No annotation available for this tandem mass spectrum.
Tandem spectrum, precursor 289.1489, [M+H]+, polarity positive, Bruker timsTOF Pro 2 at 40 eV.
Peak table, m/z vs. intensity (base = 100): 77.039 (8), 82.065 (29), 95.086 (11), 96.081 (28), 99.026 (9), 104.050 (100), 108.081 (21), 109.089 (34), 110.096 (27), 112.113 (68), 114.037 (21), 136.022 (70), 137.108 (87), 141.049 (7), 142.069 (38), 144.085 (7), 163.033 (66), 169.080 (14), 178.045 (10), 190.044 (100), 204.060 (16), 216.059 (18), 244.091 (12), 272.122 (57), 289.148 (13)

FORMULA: C15H20N4S
SMILES: NCCC1CCN(c2nc(-c3ccccc3)ns2)CC1
